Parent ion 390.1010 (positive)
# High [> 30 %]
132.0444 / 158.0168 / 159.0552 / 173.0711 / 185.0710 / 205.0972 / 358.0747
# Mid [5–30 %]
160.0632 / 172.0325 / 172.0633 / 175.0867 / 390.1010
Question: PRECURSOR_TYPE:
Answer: [M+H]+
Question: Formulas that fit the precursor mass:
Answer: C19H17ClFN3O3 (-1.3 ppm), C13H25Cl2N3O4S (-1.4 ppm), C10H19ClF2N7O3P (-1.6 ppm), C13H21F2NO8S (-4.8 ppm); 75 CHNOPSFCl formulas within 5 ppm
Question: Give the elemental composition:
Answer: C19H17ClFN3O3
Question: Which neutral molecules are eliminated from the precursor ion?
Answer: CH4O (methanol) to 358.0747
Question: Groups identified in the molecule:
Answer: lactam; methoxy; aniline nitrogen; benzene ring; aryl fluoride; aryl chloride
Question: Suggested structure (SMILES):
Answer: COCc1nc2cc(NC3CCN(c4ccc(F)c(Cl)c4)C3=O)ccc2o1
Question: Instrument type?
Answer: Orbitrap ID-X
Question: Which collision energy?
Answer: stepped or merged NCE 20/30/60
